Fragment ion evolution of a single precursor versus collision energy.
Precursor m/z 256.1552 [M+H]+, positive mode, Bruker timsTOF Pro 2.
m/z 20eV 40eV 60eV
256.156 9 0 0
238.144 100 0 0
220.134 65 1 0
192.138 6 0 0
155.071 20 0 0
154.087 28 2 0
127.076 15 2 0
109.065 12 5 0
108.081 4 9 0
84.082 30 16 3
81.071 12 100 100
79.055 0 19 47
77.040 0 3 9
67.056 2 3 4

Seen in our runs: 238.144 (C13H20NO3+) tops the low-energy scan, 81.071 (C6H9+) tops the high-energy scan.
1. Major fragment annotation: 238.144 C13H20NO3+, 220.134 C13H18NO2+, 155.071 C8H11O3+, 154.087 C8H12NO2+, 127.076 C7H11O2+, 109.065 C7H9O+, 84.082 C5H10N+, 81.071 C6H9+
2. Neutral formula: C13H21NO4
3. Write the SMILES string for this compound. O=C(O)C1CCCC(C(=O)NCC2(CO)CC2)C1
